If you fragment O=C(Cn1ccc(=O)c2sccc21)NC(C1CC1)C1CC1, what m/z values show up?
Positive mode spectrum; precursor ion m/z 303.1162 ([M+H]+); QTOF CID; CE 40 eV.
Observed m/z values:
152.0171:100[C7H6NOS+] 209.0388:99[C9H9N2O2S+] 165.0247:26[C8H7NOS+] 192.0120:15[C9H6NO2S+] 164.0171:11[C8H6NOS+] 95.0858:8[C7H11+] 67.0543:8[C5H7+] 211.0352:6[C12H7N2S+] 303.1177:5[C16H19N2O2S+] 136.0223:3[C7H6NS+] 93.0700:3[C7H9+] 77.0386:2[C6H5+] 91.0546:2[C7H7+]
CCS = 174.0
